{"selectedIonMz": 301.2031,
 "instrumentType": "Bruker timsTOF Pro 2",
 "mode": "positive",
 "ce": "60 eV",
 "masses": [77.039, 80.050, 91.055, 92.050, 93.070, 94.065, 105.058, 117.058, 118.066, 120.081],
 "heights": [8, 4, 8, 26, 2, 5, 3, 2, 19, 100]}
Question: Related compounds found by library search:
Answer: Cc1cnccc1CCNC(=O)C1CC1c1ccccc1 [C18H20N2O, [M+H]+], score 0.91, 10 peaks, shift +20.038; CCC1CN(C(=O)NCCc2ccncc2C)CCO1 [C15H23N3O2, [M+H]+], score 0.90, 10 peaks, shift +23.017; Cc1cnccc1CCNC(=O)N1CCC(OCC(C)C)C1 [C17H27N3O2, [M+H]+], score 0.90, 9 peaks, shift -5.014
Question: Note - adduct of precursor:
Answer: [M+H]+
Question: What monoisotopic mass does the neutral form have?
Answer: 300.1950
Question: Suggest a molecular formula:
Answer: C17H24N4O
Question: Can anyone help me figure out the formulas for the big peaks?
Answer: 120.081 C8H10N+; 118.066 C8H8N+; 105.058 C7H7N+; 94.065 C6H8N+; 92.050 C6H6N+; 91.055 C7H7+; 80.050 C5H6N+; 77.039 C6H5+
Question: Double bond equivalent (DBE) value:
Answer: 8
Question: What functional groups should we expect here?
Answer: secondary amine, pyridine, pyrazole
Question: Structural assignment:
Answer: Cc1ccncc1C(C)NCC1CCCOC1c1cn[nH]c1
